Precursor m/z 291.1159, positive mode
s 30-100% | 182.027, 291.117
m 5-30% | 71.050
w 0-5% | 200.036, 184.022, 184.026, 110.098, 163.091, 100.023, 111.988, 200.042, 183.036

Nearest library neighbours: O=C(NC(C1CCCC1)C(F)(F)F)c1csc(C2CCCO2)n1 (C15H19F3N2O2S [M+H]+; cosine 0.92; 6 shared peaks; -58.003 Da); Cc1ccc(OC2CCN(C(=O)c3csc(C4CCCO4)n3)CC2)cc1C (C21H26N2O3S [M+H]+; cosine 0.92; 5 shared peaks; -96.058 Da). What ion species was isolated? [M+H]+. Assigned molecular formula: C15H18N2O2S. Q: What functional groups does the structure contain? amide, benzene ring, thiazole. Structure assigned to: 2-(4-methyl-2-oxo-2,3-dihydro-1,3-thiazol-3-yl)-N-[2-(2-methylphenyl)ethyl]acetamide. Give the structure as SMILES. Cc1ccccc1CCNC(=O)Cn1c(C)csc1=O. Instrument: Bruker timsTOF Pro 2. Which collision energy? 20/40/60 eV combined. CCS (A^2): 161.1.
